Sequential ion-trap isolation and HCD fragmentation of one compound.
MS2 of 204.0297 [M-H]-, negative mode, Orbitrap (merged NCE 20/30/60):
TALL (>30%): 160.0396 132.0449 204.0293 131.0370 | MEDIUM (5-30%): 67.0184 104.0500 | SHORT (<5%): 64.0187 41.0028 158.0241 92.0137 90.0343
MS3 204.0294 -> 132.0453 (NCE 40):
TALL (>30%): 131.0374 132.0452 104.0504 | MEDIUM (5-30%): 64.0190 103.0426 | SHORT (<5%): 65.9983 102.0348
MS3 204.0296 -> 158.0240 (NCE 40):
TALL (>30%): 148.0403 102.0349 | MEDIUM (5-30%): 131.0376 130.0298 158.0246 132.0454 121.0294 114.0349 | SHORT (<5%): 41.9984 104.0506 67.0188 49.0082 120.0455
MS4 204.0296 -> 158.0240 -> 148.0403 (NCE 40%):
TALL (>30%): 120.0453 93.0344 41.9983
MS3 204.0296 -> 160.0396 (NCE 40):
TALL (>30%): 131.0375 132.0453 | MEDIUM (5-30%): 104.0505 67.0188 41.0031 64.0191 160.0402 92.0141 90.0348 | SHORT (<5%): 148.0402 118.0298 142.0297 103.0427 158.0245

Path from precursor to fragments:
C10H6NO4- -(C2O3)-> C8H6NO-
C10H6NO4- -(CH2O2)-> C9H4NO2-
C10H6NO4- -(CO2)-> C9H6NO2-
- Molecular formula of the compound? C10H7NO4
- Best-matching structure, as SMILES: O=C(O)c1ccc(-c2ccco2)[nH]c1=O
